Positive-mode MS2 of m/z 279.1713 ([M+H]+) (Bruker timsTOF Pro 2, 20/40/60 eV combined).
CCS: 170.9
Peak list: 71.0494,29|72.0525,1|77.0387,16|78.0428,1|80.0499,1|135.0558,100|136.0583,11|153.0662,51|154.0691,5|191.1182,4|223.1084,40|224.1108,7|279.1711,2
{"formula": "C15H22N2O3", "rdbe": "6", "groups": "ester; pyrazole", "name": "(3S)-oxolan-3-yl 1-tert-butyl-5-cyclopropyl-1H-pyrazole-3-carboxylate", "smiles": "CC(C)(C)n1nc(C(=O)OC2CCOC2)cc1C1CC1"}
